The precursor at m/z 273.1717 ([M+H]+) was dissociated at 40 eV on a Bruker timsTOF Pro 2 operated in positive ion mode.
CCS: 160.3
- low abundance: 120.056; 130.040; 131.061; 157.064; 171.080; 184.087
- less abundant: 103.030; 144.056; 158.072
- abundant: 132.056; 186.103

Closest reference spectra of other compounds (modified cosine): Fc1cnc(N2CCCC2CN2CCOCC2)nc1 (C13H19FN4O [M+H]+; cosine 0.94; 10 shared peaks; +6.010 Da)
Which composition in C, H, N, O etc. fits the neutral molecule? C15H20N4O
Determine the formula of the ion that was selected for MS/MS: C15H21N4O+
Assign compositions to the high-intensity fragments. 186.103 C11H12N3+, 158.072 C9H8N3+, 144.056 C8H6N3+, 132.056 C7H6N3+, 103.030 C6H3N2+
Elucidated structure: N#Cc1cccc(N2CCCC2CN2CCOCC2)n1
